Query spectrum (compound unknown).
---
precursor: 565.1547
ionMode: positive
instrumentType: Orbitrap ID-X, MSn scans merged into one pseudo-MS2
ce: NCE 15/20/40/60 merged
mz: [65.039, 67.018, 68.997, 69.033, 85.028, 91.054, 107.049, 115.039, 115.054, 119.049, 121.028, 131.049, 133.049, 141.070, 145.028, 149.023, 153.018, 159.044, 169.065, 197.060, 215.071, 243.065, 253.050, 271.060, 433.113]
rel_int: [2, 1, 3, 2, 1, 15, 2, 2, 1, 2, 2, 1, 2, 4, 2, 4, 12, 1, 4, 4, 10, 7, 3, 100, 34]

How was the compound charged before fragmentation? [M+H]+
Molecular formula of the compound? C26H28O14
Please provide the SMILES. C1(O)C(O)C(COC2OCC(O)(CO)C2O)OC(Oc2cc(O)c3c(=O)c(-c4ccc(O)cc4)coc3c2)C1O
Compound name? Ambocin
Usual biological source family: Fabaceae
